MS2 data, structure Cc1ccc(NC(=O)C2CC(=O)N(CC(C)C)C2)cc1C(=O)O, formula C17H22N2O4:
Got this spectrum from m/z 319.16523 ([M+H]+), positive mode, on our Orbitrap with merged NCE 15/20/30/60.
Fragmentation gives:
strong (>30%): 57.06961 [C4H9+] 86.09606 [C5H12N+] 319.16497 [C17H23N2O4+]
medium (5-30%): 84.04403 [C4H6NO+] 84.08043 [C5H10N+] 95.02358 [C4H3N2O+] 106.06475 [C7H8N+] 134.05968 [C8H8NO+] 136.03901 [C7H6NO2+] 137.07060 [C7H9N2O+] 188.07028 [C11H10NO2+] 301.15474 [C17H21N2O3+]
